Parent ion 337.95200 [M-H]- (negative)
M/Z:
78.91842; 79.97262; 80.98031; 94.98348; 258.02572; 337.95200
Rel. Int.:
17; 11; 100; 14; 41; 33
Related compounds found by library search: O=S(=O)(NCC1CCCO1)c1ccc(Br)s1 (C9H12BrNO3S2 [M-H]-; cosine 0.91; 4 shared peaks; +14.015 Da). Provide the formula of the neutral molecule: C10H14BrNO3S2. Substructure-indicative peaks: 78.91842 = bromide. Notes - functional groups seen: sulfonamide, thiophene, aryl bromide. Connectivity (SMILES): O=S(=O)(NCC1CCOCC1)c1ccc(Br)s1. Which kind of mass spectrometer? Orbitrap ID-X, MSn scans merged into one pseudo-MS2. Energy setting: merged NCE 20/30/40/60.
